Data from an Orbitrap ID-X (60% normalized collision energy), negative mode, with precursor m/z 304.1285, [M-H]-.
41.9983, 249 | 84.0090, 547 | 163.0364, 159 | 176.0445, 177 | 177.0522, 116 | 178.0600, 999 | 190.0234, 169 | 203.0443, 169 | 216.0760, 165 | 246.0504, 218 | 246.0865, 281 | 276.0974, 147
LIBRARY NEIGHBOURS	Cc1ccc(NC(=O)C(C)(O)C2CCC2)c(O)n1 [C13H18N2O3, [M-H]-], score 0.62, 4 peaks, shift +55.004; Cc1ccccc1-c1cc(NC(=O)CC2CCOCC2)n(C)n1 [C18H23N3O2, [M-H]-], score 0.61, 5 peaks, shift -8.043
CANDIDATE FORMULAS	C15H22ClF2NO (-0.1 ppm), C13H18F3N3O2 (+2.2 ppm), C11H23N5OS2 (+4.5 ppm); 13 CHNOPSFCl formulas within 5 ppm
FORMULA	C13H18F3N3O2
PRECURSOR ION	C13H17F3N3O2-
DIAGNOSTIC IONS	41.9983 = cyanate
RDBE	5
SMILES	COCC1(C(=O)Nc2c(C)c(C(F)(F)F)nn2C)CCC1
